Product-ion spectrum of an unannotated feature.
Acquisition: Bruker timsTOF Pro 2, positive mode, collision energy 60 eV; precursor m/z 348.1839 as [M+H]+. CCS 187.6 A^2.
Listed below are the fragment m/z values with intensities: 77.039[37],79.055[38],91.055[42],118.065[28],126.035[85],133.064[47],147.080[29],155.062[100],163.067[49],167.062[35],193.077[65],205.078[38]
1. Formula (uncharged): C17H22FN5O2
2. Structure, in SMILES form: O(C)Cc1n[nH]c(C2CN(c3cc(CO)c(F)cn3)CC2C2CC2)n1
